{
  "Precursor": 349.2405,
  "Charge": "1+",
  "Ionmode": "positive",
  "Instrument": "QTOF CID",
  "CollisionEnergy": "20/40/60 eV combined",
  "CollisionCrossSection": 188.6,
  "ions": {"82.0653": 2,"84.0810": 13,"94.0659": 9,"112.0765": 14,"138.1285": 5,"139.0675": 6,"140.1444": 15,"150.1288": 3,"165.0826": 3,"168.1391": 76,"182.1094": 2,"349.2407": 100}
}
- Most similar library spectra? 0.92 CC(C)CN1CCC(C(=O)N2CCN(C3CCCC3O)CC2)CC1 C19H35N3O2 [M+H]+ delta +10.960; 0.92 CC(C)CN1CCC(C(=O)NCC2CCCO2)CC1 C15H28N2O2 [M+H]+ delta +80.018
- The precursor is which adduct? [M+H]+
- Exact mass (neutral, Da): 348.2325
- Neutral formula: C19H29FN4O
- Fragment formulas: 168.1391 C10H18NO+, 140.1444 C9H18N+, 139.0675 C7H8FN2+, 112.0765 C6H10NO+, 84.0810 C5H10N+
- Detected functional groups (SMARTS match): amide, tertiary amine, pyridine, piperidine, piperazine, aryl fluoride
- Proposed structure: c1nc(N2CCN(C(=O)C3CCN(CC(C)C)CC3)CC2)ccc1F
